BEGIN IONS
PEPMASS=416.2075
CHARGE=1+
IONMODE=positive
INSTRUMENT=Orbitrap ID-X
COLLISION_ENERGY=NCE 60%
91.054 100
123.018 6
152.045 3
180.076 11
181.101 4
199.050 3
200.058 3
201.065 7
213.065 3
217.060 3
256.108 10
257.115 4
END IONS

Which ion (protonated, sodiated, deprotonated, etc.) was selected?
[M+H]+
Candidate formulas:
C15H31ClFN5O5 (+1.1 ppm), C24H25N5O2 (-1.4 ppm), C14H31FN5O6P (+1.5 ppm), C16H32ClF2N5OS (+4.4 ppm); 46 CHNOPSFCl formulas within 5 ppm
Q: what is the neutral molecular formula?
C24H25N5O2
Give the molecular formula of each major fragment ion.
257.115 C14H15N3O2+; 256.108 C14H14N3O2+; 201.065 C11H9N2O2+; 199.050 C11H7N2O2+; 91.054 C7H7+
Which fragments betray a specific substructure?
91.054 = benzyl/tropylium
What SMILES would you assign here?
O=C(NCCCn1ccnc1)c1cn(Cc2ccccc2)nc1OCc1ccccc1
